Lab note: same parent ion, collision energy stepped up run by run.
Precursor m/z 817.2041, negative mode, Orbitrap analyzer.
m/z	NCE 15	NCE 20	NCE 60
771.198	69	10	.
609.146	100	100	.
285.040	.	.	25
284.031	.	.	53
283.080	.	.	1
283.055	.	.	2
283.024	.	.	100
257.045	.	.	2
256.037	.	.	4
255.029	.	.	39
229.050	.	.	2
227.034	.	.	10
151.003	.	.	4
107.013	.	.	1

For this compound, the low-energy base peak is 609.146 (C27H29O16-) and the high-energy base peak is 283.024 (C15H7O6-).
Anyone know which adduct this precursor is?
[M+HCOO]-
What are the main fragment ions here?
771.198 C33H39O21-; 609.146 C27H29O16-; 285.040 C15H9O6-; 284.031 C15H8O6-; 283.024 C15H7O6-; 255.029 C14H7O5-
Write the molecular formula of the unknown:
C33H40O21
NP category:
Shikimates and Phenylpropanoids > Flavonoids > Flavonols
Give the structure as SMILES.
c1(OC2OC(CO)C(O)C(O)C2O)cc(O)c2c(=O)c(OC3OC(CO)C(O)C(O)C3OC3OC(CO)C(O)C(O)C3O)c(-c3ccc(O)cc3)oc2c1
Which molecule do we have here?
Kaempferol 3-sophoroside-7-glucoside
Has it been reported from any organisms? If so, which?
Equisetum ramosissimum, Crocus sativus, Brassica napus, Equisetum hyemale, among others
